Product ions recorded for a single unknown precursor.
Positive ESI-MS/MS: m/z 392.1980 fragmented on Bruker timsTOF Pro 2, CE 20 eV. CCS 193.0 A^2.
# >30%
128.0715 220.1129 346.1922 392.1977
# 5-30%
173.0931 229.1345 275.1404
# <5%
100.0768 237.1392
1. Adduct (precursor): [M+H]+
2. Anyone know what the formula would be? C23H25N3O3
3. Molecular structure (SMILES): O=C(CN1CCCC1C(=O)O)NCC(c1ccccc1)c1c[nH]c2ccccc12
